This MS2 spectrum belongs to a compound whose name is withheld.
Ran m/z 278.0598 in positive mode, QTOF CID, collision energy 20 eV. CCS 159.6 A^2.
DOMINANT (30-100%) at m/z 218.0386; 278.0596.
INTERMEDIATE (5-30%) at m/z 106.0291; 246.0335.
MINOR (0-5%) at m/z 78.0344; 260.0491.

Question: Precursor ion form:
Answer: [M+H]+
Question: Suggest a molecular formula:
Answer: C12H11N3O3S
Question: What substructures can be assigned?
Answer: ester; amide; methoxy; pyridine; thiazole
Question: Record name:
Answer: methyl 2-[2-(pyridine-2-amido)-1,3-thiazol-4-yl]acetate
Question: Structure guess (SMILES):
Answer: COC(=O)Cc1csc(NC(=O)c2ccccn2)n1
